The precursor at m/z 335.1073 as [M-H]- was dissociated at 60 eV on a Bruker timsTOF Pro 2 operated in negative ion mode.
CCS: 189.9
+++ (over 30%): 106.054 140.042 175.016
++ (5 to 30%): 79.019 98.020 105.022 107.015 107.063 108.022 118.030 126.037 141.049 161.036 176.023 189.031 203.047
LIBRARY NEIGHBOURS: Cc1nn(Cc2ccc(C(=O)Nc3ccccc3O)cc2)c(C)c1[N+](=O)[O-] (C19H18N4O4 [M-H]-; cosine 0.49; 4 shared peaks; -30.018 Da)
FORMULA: C16H20N2O4S
FRAGMENTS: 141.049 C6H9N2S-, 140.042 C6H8N2S-, 126.037 C6H8NS-, 118.030 C7H4NO-
SMILES: CCc1nc(NC(=O)c2ccc(OC)c(OCCO)c2)sc1C
